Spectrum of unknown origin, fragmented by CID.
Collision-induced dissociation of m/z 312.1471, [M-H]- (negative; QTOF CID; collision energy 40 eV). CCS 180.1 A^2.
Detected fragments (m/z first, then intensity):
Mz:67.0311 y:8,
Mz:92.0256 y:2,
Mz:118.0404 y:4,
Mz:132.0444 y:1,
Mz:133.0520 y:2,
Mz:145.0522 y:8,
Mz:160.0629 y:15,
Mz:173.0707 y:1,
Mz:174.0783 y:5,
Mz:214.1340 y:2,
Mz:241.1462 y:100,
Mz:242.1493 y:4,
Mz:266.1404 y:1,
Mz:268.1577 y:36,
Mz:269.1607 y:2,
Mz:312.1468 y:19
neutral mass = 313.1539
precursor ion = C16H18N5O2-
fragments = 268.1577 C15H18N5-; 241.1462 C14H17N4-; 174.0783 C8H8N5-; 160.0629 C7H6N5-; 145.0522 C7H5N4-; 118.0404 C6H4N3-; 67.0311 C3H3N2-
neutral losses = CO2 (carbon dioxide) to 268.1577
formula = C16H19N5O2
rdbe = 10
groups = carboxylic acid, aniline nitrogen, pyrazole
smiles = O=C(O)C1CC2CCC1CN(c1cncc(-n3cccn3)n1)C2
